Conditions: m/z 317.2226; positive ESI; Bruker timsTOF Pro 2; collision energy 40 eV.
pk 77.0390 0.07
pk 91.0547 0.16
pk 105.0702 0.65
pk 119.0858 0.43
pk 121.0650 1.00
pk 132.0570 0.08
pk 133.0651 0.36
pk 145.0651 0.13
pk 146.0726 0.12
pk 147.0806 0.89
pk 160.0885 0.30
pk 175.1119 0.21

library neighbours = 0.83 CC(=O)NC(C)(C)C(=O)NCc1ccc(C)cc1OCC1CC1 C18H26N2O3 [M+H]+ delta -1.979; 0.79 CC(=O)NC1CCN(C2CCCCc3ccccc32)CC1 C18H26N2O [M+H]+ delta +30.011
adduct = [M+H]+
neutral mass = 316.2151
candidate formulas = C19H28N2O2 (+0.8 ppm), C16H29FN2O3 (-2.8 ppm), C17H33O3P (-4.5 ppm), C12H25FN8O (+5.7 ppm); 12 CHNOPSFCl formulas within 10 ppm
formula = C19H28N2O2
diagnostic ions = 91.0547 = benzyl/tropylium, 77.0390 = phenyl
smiles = C(Oc1cc(C)ccc1CNC1CCN(C(C)=O)CC1)C1CC1
name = 1-[4-({[2-(cyclopropylmethoxy)-4-methylphenyl]methyl}amino)piperidin-1-yl]ethan-1-one
